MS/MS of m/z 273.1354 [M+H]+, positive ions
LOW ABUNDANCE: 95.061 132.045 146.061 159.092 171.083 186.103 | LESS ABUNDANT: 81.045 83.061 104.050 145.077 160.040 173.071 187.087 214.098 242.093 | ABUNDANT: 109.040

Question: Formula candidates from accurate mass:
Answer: C6H18ClFN8O (+1.9 ppm), C14H16N4O2 (+2.9 ppm), C12H21N2O3P (-3.1 ppm), C11H22F2O3S (+8.6 ppm); 19 CHNOPSFCl formulas within 10 ppm
Question: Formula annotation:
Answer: C14H16N4O2
Question: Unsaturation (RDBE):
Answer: 9
Question: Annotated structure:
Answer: CNC(=O)c1ccc(C)c(NC(=O)c2cncn2C)c1
Question: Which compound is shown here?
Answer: 1-methyl-N-[2-methyl-5-(methylcarbamoyl)phenyl]-1H-imidazole-5-carboxamide
Question: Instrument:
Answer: Bruker timsTOF Pro 2
Question: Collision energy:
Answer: 40 eV
Question: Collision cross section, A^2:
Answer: 163.5
